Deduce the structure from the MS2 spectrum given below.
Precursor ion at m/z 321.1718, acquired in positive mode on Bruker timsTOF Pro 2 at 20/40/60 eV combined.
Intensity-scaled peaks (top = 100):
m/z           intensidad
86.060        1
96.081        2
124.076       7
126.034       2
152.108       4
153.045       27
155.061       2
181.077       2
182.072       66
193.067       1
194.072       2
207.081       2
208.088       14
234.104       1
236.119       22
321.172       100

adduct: [M+H]+
formula: C19H20N4O
groups: lactam, aniline nitrogen, nitrile, benzene ring, pyridine, piperidine
smiles: N#Cc1cc(N2CCC(N3CCCC3=O)CC2)nc2ccccc12
